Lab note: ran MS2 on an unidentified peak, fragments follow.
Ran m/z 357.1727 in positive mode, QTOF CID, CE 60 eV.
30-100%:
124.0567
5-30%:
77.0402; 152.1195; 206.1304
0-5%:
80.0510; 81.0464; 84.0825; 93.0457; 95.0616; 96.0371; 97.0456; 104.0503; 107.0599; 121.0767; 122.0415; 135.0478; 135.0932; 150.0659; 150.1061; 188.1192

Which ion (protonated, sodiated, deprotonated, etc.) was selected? [M+H]+. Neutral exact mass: 356.1649. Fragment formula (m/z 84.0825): C5H10N+. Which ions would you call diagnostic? 84.0825 = tetrahydropyridinium (piperidine type). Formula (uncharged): C19H21FN4O2. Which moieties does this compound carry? amide; lactam; benzene ring; piperidine; pyrazole; aryl fluoride. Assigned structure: O=C(C1CC(=O)N(c2ccccc2F)C1)N1CCC(c2cn[nH]c2)CC1. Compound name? 1-(2-fluorophenyl)-4-[4-(1H-pyrazol-4-yl)piperidine-1-carbonyl]pyrrolidin-2-one.
